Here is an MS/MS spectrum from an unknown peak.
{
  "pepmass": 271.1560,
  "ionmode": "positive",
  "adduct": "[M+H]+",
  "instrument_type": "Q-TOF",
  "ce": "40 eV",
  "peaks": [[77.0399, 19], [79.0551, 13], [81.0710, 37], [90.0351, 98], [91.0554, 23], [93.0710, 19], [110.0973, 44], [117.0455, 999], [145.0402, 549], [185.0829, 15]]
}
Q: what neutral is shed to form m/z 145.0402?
C7H14N2
Neutral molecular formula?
C15H18N4O
Functional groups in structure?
amide; primary amine; pyrrolidine; pyrimidine
SMILES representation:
C1CCC12CN(C(=O)c1cc3cccn3cn1)CC2N
